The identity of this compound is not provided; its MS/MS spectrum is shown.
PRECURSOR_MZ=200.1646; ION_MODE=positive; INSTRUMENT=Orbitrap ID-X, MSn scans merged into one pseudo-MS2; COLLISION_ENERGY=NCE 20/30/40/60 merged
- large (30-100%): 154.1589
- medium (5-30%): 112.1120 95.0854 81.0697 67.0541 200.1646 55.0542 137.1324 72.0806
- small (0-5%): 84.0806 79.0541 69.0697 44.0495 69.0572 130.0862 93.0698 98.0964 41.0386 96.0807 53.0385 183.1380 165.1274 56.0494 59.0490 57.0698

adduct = [M+H]+
precursor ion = C11H22NO2+
neutral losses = CH2O2 (formic acid (or H2O + CO)) to 154.1589
formula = C11H21NO2
rdbe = 2
groups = carboxylic acid; primary amine
smiles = CC1CCC(C(C)C)C(N)(C(=O)O)C1
